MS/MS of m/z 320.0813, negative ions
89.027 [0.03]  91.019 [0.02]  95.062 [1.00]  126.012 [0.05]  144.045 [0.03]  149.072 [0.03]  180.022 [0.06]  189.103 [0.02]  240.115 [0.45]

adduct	[M-H]-
candidate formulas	C16H11F4N3 (-1.0 ppm), C15H16ClN3O3 (+1.7 ppm), C12H23Cl2F2NS (-3.3 ppm), C10H22ClF2N3S2 (-8.1 ppm), C7H21FN5O2PS2 (+8.5 ppm); 67 CHNOPSFCl formulas within 10 ppm
formula	C15H16ClN3O3
fragments	240.115 C14H14N3O-; 180.022 C9H7ClNO-; 95.062 C5H7N2-
smiles	Cc1cc(C)n(CCC(=O)Nc2cc(Cl)cc(C(=O)O)c2)n1
instrument	Bruker timsTOF Pro 2
collision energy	40 eV
ccs	177.1
